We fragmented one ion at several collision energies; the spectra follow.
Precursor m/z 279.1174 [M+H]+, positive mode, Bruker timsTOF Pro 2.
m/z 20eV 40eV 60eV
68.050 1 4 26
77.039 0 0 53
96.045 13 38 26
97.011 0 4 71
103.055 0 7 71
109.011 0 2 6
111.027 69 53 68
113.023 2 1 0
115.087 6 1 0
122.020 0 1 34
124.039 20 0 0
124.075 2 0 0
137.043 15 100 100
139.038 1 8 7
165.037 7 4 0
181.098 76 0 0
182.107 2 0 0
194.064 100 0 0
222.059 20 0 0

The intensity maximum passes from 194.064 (C10H12NOS+) at low energy to 137.043 (C8H9S+) at high energy.
1. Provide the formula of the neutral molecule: C14H18N2O2S
2. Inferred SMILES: C(=O)(NCC(=O)NC1CC1)C1CC1c1ccc(C)s1
